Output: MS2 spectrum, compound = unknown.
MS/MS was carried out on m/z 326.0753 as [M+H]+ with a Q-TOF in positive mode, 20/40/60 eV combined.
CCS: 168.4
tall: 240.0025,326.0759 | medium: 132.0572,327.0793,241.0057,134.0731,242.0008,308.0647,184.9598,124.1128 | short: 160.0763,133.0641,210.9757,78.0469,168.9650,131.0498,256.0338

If [M+H]+ is correct, the neutral compound is 326.0753 - 1.0073 = 325.0680 Da.
Elemental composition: C15H20BrNO2, +0.9 ppm, RDBE 6.
Main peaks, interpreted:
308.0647 C15H19BrNO+, loss of water (H2O)
240.0025 C10H11BrNO+, loss of C5H10O
184.9598 C7H6BrO+, loss of C8H15NO
134.0731 C9H10O+, loss of C6H11BrNO
132.0572 C9H8O+, loss of C6H13BrNO
Here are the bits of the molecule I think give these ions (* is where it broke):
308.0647 *C1(CCN2CCOc3ccc(Br)cc3C2)CCC1
240.0025 *CN1CCOc2ccc(Br)cc2C1
Answer: C15H20BrNO2, c12cc(Br)ccc1OCCN(CCC1(O)CCC1)C2
